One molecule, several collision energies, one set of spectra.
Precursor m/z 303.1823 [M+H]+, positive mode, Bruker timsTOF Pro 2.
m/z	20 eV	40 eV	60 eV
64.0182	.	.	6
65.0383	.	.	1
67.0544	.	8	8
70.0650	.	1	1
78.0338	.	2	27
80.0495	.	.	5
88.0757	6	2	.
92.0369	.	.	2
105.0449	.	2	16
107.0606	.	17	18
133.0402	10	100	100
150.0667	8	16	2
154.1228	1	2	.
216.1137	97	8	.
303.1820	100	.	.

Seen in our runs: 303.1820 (C16H23N4O2+) tops the low-energy scan, 133.0402 (C7H5N2O+) tops the high-energy scan.
Key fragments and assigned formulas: 216.1137 C12H14N3O+, 150.0667 C7H8N3O+, 133.0402 C7H5N2O+, 107.0606 C6H7N2+, 105.0449 C6H5N2+, 78.0338 C5H4N+
Give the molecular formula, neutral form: C16H22N4O2
Molecular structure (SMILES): Cn1c(C#N)ccc1C(=O)NC1CCCC1N1CCC(O)C1
Chemical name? 5-cyano-N-[(1R,2S)-2-(3-hydroxypyrrolidin-1-yl)cyclopentyl]-1-methyl-1H-pyrrole-2-carboxamide
